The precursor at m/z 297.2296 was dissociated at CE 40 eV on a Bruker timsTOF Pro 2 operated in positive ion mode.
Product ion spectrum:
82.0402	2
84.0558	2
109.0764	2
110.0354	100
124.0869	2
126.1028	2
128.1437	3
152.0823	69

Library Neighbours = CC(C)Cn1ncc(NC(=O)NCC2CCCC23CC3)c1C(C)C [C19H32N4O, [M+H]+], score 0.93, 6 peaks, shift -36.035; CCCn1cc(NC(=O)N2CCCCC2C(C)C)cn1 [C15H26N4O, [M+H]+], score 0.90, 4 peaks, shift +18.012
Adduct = [M+H]+
Candidate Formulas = C8H28N10S (+1.4 ppm), C15H28N4O2 (+3.7 ppm), C20H28N2 (-9.9 ppm); 7 CHNOPSFCl formulas within 10 ppm
Formula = C15H28N4O2
Fragments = 152.0823 C7H10N3O+, 110.0354 C4H4N3O+
Rdbe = 4
Smiles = CCCn1cc(NC(=O)NCC(C)(O)CCC(C)C)cn1
